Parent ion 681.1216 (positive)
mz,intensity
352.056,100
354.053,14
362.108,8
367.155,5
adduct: [2M+Na]+
neutral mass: 329.0657
formula: C16H15N3OS2
instrument: Bruker timsTOF Pro 2
collision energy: stepped 20/40/60 eV
ccs: 246.8
